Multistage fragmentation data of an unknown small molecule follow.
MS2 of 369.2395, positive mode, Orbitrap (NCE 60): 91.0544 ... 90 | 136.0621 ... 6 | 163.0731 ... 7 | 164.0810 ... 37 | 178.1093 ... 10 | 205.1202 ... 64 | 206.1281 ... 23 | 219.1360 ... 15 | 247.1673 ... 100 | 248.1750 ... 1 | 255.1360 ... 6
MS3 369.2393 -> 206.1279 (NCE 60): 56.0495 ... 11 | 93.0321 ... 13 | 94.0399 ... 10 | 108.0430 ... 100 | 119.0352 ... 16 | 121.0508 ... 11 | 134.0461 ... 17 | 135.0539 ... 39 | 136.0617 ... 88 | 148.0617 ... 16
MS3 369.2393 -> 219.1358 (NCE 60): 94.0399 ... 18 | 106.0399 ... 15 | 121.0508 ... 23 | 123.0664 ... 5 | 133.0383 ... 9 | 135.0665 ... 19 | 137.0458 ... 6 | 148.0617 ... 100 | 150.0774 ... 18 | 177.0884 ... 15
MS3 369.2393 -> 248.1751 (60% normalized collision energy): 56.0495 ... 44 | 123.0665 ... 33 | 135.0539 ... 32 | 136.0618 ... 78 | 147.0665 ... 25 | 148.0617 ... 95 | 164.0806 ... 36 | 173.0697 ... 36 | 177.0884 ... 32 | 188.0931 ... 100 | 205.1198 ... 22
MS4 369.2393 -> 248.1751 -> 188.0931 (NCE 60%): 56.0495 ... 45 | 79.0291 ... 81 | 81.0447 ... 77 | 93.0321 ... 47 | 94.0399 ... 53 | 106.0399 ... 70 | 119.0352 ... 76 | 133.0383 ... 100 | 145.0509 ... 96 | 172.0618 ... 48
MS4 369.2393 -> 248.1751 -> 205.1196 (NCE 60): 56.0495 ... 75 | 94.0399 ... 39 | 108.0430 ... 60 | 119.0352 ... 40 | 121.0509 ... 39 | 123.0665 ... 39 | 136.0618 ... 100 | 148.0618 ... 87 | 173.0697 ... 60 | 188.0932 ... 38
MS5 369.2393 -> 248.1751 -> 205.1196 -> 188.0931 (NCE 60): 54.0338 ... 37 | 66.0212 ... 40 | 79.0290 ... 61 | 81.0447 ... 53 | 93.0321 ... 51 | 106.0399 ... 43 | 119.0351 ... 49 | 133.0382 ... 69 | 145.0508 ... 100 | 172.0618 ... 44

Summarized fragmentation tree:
C20H29N6O+ -(C10H14O)-> C10H15N6+
adduct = [M+H]+
formula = C20H28N6O
smiles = CCC(CO)Nc1nc(N(C)Cc2ccccc2)c2ncn(C(C)C)c2n1
name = Aftin-4
